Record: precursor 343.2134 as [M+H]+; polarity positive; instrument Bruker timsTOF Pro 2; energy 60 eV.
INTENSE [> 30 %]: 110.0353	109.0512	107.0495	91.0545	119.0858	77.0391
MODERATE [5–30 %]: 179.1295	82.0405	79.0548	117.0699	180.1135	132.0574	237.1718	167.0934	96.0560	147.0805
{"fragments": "110.0353 C4H4N3O+; 109.0512 C4H5N4+; 107.0495 C7H7O+", "formula": "C19H26N4O2", "smiles": "CC(C)CCn1ccc(NC(=O)N2Cc3ccccc3OCC2C)n1"}
